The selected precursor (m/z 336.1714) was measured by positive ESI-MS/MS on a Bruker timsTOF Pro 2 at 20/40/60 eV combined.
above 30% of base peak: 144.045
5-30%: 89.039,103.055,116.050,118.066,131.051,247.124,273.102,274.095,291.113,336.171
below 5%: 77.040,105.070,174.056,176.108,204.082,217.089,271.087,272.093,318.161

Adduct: [M+H]+
Precursor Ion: C20H22N3O2+
Fragments: 291.113 C18H15N2O2+; 273.102 C18H13N2O+; 144.045 C9H6NO+; 118.066 C8H8N+; 116.050 C8H6N+
Neutral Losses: C2H7N (dimethylamine or ethylamine) to 291.113
Formula: C20H21N3O2
Rdbe: 12
Groups: amide, benzene ring, pyridine
Smiles: CN(C)C(=O)c1cccc(CCNC(=O)c2cc3ccccn3c2)c1
